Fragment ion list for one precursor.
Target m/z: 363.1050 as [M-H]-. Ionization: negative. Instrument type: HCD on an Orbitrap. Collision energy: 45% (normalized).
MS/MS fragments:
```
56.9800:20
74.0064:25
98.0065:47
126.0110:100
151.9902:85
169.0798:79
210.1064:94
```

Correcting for [M-H]-, the parent compound comes out at 363.1050 + 1.0073 = 364.1123 Da.
Accurate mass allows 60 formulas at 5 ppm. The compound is C17H21ClN4OS (-0.5 ppm, 9 rings plus double bonds).
Explaining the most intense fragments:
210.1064 C10H16N3S-, loss of C7H4ClNO
169.0798 C8H13N2S-, loss of C9H7ClN2O
151.9902 C7H3ClNO-, loss of C10H17N3S
126.0110 C6H5ClN-, loss of C11H15N3OS
98.0065 C4H4NS-, loss of C13H16ClN3O
So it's Cc1nc(CN2CCCN(C(=O)Nc3cccc(Cl)c3)CC2)cs1, which fits C17H21ClN4OS.
